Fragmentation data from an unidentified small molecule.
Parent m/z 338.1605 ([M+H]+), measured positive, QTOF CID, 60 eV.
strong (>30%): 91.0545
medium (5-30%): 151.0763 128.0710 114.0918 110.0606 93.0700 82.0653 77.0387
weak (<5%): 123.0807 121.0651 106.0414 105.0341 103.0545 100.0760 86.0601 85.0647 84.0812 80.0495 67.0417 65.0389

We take [M+H]+, so the intact neutral weighs 338.1605 - 1.0073 = 337.1532 Da.
Of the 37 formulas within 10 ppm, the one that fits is C17H23NO6 (+2.0 ppm, RDBE 7).
Consistent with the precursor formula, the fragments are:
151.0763 C9H11O2+, loss of C8H13NO4
114.0918 C6H12NO+, loss of C11H12O5
110.0606 C6H8NO+, loss of C11H16O5
93.0700 C7H9+, loss of C10H15NO6
91.0545 C7H7+, loss of C10H17NO6; benzyl/tropylium
82.0653 C5H8N+, loss of C12H16O6
77.0387 C6H5+, loss of C11H19NO6; phenyl
Substructures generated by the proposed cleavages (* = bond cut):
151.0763 *Cc1c(OC)cccc1OC
114.0918 *N1CCCC1(*)COC
110.0606 *N1CCCC1(*)COC
We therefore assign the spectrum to COCC1(C(=O)O)CCCN1C(=O)Cc1c(OC)cccc1OC, a compound of formula C17H23NO6.
